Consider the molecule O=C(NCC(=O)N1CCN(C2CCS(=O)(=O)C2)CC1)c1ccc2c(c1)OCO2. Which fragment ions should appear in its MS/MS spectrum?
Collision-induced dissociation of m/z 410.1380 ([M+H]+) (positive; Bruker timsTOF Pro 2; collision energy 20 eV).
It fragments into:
410.138	14	C18H24N3O6S+
207.099	6
206.045	43	C10H8NO4+
205.101	100
178.050	4	C9H8NO3+
149.024	13	C8H5O3+
